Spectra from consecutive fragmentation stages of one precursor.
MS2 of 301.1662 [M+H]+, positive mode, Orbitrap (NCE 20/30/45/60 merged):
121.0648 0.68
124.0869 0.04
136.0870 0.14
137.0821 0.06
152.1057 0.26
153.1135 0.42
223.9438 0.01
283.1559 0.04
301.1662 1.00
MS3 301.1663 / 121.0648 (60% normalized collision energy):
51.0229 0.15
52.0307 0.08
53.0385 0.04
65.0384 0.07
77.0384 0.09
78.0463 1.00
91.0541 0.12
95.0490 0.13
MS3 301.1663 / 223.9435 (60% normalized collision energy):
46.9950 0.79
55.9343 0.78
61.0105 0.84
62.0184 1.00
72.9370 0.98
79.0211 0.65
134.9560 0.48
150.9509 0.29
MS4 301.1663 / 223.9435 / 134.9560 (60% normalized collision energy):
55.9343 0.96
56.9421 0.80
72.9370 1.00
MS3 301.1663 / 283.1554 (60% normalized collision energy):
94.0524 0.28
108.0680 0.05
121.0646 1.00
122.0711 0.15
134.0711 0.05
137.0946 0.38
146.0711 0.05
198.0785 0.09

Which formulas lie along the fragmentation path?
C16H21N4O2+, minus C8H12N4O gives C8H9O+
C16H21N4O2+, minus H2O gives C16H19N4O+
- Which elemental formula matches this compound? C16H20N4O2
- Suggested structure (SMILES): COc1ccc(CC(=O)NCc2ccnc(N(C)C)n2)cc1
